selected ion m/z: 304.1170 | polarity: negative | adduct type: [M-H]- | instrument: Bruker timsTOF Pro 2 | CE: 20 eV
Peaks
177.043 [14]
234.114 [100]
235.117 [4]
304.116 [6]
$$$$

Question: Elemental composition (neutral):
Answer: C14H18F3NO3
Question: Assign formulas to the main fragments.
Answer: 234.114 C13H16NO3-, 177.043 C9H7NO3-
Question: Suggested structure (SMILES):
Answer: CC(C)(C)Oc1ccc(C(=O)NCC(O)C(F)(F)F)cc1
Question: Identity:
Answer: 4-(tert-butoxy)-N-(3,3,3-trifluoro-2-hydroxypropyl)benzamide
